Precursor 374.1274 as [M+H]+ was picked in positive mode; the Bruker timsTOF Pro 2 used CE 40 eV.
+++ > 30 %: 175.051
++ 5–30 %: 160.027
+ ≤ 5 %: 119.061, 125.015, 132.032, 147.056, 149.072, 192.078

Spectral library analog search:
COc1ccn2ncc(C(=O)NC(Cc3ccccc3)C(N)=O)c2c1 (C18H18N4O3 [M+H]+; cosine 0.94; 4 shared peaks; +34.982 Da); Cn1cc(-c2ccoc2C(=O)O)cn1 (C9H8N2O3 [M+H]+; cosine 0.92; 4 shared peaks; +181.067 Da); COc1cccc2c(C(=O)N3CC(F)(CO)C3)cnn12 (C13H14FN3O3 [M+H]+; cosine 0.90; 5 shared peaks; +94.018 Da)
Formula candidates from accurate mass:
C11H22Cl2FN7O2 (+1.4 ppm), C11H18F3N5O6 (-2.1 ppm), C19H20ClN3O3 (+2.2 ppm), C14H25F2NO4S2 (+2.2 ppm), C15H18F3N5OS (+4.6 ppm); 104 CHNOPSFCl formulas within 10 ppm
Which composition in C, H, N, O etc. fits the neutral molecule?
C19H20ClN3O3
Formula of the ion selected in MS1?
C19H21ClN3O3+
Which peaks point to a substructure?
125.015 = chlorobenzyl
Please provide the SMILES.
COc1cccc2c(C(=O)NC(C)(CO)Cc3ccc(Cl)cc3)cnn12
